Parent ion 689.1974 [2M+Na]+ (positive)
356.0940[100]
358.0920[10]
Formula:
C17H19NO4S
Best-matching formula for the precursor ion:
C34H38N2NaO8S2+
Which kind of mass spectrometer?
Bruker timsTOF Pro 2
Which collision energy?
20/40/60 eV combined
CCS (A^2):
246.0
